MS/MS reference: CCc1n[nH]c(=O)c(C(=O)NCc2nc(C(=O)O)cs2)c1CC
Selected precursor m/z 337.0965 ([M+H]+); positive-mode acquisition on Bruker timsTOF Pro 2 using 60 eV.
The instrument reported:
(77.0396,59.5%)
(78.0364,19.9%)
(79.0552,26.1%)
(80.0506,34.4%)
(95.0613,34.8%) C5H7N2+
(98.0067,19.2%) C4H4NS+
(107.0503,13.1%)
(107.0607,18.9%) C6H7N2+
(108.0452,29.9%) C6H6NO+
(108.0573,13.7%)
(109.0292,22.9%)
(111.9863,25.4%) C4H2NOS+
(123.0924,19.5%) C7H11N2+
(141.9967,21.4%) C5H4NO2S+
(151.0871,31.4%) C8H11N2O+
(179.0824,100.0%) C9H11N2O2+
CCS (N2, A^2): 175.3
